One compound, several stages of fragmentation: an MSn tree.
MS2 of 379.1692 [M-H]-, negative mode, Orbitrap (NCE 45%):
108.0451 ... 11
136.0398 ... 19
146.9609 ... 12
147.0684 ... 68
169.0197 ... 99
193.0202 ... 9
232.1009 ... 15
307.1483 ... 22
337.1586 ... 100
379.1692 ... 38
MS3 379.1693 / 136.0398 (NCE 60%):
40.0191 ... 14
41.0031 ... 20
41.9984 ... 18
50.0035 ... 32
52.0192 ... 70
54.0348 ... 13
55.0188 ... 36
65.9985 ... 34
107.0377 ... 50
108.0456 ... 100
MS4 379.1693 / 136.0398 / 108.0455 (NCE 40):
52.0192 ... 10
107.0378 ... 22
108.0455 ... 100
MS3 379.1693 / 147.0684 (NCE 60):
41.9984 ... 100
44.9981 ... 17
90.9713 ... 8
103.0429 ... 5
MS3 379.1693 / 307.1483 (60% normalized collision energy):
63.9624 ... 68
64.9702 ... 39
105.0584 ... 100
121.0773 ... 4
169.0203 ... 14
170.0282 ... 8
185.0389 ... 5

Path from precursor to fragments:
C19H27N2O4S-, minus C10H18NO3S gives C9H9NO-
C19H27N2O4S-, minus C3H4O2 gives C16H23N2O2S-
Q: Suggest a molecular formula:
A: C19H28N2O4S
Q: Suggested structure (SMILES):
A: C1CC(CC2CCOC2)CN(S(=O)(=O)c2ccc(C)c(NC(C)=O)c2)C1
